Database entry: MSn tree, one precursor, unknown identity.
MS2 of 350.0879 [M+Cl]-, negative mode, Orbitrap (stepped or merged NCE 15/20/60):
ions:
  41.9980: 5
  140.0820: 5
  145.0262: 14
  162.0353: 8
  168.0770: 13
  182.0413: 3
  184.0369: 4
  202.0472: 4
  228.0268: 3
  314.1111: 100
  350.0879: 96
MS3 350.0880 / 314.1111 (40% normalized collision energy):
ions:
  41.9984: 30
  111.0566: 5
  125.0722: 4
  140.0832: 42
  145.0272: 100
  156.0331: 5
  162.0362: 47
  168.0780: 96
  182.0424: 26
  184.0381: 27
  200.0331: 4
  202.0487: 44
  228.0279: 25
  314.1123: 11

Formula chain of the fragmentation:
C14H16ClF3N3O2-, minus ClH gives C14H15F3N3O2-
formula: C14H16F3N3O2
smiles: O=C(CNC(=O)c1cccc(C(F)(F)F)c1)NC1CCNC1
